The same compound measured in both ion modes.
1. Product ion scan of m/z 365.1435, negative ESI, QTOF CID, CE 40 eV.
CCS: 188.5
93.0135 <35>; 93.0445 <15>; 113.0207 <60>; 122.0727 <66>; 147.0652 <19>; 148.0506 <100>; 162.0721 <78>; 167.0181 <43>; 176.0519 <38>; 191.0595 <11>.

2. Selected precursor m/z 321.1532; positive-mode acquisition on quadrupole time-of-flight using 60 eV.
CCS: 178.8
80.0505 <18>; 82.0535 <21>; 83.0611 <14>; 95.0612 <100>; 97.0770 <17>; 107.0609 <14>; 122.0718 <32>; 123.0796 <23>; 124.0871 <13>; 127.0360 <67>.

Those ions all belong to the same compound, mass 320.1453 from 365.1435 as [M+HCOO]-; 320.1459 from 321.1532 as [M+H]+.
1. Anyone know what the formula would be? C16H18F2N4O
2. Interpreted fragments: from the [M+HCOO]- precursor, 176.0519 C10H7FNO-; 162.0721 C10H9FN-; 148.0506 C7H6N3O-; 122.0727 C6H8N3-; 113.0207 C6H3F2-
3. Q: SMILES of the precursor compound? CCC(NC(=O)NCc1ccnc(C)n1)c1cc(F)ccc1F
